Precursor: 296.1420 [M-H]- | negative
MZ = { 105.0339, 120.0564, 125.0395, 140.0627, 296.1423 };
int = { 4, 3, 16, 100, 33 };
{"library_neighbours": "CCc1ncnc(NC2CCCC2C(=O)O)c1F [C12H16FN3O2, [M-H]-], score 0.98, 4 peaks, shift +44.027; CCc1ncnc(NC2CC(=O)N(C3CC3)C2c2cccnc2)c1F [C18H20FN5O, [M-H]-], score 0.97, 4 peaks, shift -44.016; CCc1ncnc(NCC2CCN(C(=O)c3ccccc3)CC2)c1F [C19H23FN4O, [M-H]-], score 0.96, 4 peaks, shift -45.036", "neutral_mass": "297.1489", "candidate_formulas": "C14H20FN3O3 (+1.4 ppm), C9H24ClN7S (-3.3 ppm), C13H25ClFNO3 (-4.8 ppm); 22 CHNOPSFCl formulas within 10 ppm", "formula": "C14H20FN3O3", "precursor_ion": "C14H19FN3O3-", "fragments": "140.0627 C6H7FN3-; 105.0339 C7H5O-", "groups": "carboxylic acid; pyrimidine; aryl fluoride", "smiles": "CCc1ncnc(NCC(C(=O)O)C2CCOCC2)c1F", "instrument": "Bruker timsTOF Pro 2", "collision_energy": "20/40/60 eV combined", "ccs": "173.5"}
